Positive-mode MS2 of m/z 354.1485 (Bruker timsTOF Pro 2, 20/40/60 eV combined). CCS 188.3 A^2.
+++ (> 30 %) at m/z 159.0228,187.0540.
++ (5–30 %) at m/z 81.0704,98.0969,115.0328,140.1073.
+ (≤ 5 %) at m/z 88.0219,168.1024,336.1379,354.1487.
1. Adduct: [M+H]+
2. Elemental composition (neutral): C16H23N3O4S
3. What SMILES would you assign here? CCOC(=O)c1sc(NC(=O)C(NC(C)=O)C2CCCC2)nc1C
